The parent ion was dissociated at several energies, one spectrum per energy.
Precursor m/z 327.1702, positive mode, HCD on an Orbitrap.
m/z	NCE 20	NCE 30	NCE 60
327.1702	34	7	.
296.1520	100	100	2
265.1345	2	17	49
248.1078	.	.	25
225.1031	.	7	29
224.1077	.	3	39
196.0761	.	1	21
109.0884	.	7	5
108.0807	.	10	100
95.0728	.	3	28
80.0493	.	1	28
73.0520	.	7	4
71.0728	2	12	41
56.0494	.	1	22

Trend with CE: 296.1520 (C18H20N2O2+) dominant early, 108.0807 (C7H10N+) dominant late.
Q: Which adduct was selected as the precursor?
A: [M+H]+
Q: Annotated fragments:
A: 296.1520 C18H20N2O2+, 265.1345 C17H17N2O+, 248.1078 C17H14NO+, 224.1077 C15H14NO+, 196.0761 C13H10NO+, 108.0807 C7H10N+, 95.0728 C6H9N+, 80.0493 C5H6N+
Q: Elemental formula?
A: C19H22N2O3
Q: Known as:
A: Humantenmine
Q: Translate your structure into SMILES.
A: CCC1=NC2CC3(C(=O)N(OC)c4ccccc43)C3CC1C2CO3
Q: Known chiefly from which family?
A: Gelsemiaceae
